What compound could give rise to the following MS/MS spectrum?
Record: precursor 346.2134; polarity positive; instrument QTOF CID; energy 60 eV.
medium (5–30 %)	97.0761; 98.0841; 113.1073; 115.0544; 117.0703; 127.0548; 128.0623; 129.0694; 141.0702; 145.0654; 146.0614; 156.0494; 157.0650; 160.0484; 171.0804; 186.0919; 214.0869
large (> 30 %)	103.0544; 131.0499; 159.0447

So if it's [M+H]+, the molecule itself is 346.2134 - 1.0073 = 345.2061 Da.
10 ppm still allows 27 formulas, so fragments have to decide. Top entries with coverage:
C10H29FN7O3P +2.2 ppm, 64%
C19H27N3O3 +2.6 ppm, 95%
C24H27NO -9.1 ppm, 61%
C16H29ClFN5 -9.9 ppm, 72%
Formula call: C19H27N3O3 | +2.6 ppm | RDBE 8
Explaining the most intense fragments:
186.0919 C12H12NO+, loss of C7H16N2O2
159.0447 C10H7O2+, loss of C9H21N3O
145.0654 C10H9O+, loss of C9H19N3O2
131.0499 C9H7O+, loss of C10H21N3O2
115.0544 C9H7+, loss of C10H21N3O3
103.0544 C8H7+, loss of C11H21N3O3
98.0841 C5H10N2+, loss of C14H18NO3
Substructure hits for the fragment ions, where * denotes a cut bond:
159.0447 *c1oc2ccccc2c1COC
131.0499 *Cc1c(*)oc2ccccc12
98.0841 *N1CCN(C)CC1
The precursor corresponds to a C19H27N3O3 species with structure COCc1c(C(=O)NC(C)CN2CCN(C)CC2)oc2ccccc12.
